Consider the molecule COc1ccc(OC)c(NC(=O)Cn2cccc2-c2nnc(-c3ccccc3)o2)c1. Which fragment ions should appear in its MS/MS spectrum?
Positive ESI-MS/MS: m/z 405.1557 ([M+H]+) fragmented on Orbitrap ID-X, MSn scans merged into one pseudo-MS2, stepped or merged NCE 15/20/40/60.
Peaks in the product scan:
51.0229/11
77.0385/15
94.0285/2
95.0490/10
104.0493/100
105.0446/4
131.0601/74
224.0818/81
252.0766/51
405.1548/3
